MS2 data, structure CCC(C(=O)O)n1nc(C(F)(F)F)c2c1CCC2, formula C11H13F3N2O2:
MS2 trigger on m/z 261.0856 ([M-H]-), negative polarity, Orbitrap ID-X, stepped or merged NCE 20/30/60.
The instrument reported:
- TALL (above 30% of base peak): 68.9954, 177.0831, 197.0891, 261.0850
- MEDIUM (5-30%): 147.0926, 157.0768, 189.0641, 217.0202
